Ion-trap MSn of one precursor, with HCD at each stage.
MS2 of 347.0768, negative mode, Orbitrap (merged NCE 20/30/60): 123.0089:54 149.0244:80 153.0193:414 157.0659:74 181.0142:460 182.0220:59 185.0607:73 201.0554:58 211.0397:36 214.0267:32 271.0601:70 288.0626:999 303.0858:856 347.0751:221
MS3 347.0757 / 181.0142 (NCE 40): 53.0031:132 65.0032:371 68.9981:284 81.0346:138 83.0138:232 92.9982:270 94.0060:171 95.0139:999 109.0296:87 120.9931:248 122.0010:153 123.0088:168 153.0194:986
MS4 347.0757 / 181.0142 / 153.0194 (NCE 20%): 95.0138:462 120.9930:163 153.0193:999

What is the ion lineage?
C17H15O8-, minus C9H10O3 gives C8H5O5-, minus CO gives C7H5O4-
- Adduct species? [M-H]-
- Formula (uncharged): C17H16O8
- Putative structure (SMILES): COC(=O)c1cc(OC)cc(O)c1Oc1cc(C)cc(O)c1C(=O)O
